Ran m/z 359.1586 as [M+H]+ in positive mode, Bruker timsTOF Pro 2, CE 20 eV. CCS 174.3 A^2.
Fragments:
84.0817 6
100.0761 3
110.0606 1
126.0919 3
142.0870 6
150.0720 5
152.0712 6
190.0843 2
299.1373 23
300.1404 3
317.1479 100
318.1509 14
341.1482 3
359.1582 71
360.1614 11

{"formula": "C17H21F3N2O3", "diagnostic_ions": "84.0817 = tetrahydropyridinium (piperidine type)", "groups": "amide; alcohol; benzene ring; piperidine; trifluoromethyl", "smiles": "C1(O)(C(=O)NCCc2ccccc2C(F)(F)F)CCCN(C(C)=O)C1"}
